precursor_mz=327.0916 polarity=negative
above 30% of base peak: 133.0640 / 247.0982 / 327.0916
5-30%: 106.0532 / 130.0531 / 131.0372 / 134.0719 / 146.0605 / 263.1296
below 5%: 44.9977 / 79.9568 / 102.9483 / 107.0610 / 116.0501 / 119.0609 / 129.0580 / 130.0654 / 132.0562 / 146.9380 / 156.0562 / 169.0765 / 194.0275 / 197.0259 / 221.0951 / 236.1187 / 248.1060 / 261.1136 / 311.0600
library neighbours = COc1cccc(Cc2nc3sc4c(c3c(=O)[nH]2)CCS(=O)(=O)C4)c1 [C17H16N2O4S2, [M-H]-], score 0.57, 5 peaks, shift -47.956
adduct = [M-H]-
neutral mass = 328.0994
candidate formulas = C16H16N4O2S (-1.6 ppm), C18H17ClN2O2 (+3.1 ppm), C12H19ClF2N2O4 (-3.9 ppm); 32 CHNOPSFCl formulas within 5 ppm
formula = C16H16N4O2S
fragments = 197.0259 C7H7N3O2S-, 194.0275 C9H8NO2S-, 134.0719 C7H8N3-, 133.0640 C7H7N3-, 132.0562 C7H6N3-, 116.0501 C8H6N-, 106.0532 C6H6N2-
smiles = Cn1ccc2cccc(S(=O)(=O)Nc3cnc(C4CC4)nc3)c21
instrument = Orbitrap ID-X
collision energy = NCE 45%
